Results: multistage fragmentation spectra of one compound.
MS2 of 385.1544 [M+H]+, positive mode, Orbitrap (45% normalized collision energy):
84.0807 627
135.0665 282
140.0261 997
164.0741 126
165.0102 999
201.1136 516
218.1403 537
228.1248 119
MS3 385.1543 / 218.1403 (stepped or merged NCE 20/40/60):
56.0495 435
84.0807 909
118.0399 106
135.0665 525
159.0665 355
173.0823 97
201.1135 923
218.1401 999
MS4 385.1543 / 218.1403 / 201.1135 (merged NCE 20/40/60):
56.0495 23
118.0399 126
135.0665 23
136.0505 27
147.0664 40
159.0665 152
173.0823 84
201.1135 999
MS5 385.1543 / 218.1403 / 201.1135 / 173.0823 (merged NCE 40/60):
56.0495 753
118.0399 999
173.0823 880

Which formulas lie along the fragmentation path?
C19H22ClN6O+, minus C8H6ClNO gives C11H16N5+, minus H3N gives C11H13N4+, minus C2H4 gives C9H9N4+
Write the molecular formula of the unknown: C19H21ClN6O
So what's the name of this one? BTK IN-1
Proposed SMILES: O=C(CNc1cccc(Cl)c1)NC1CCCN(c2ncnc3[nH]ccc23)C1
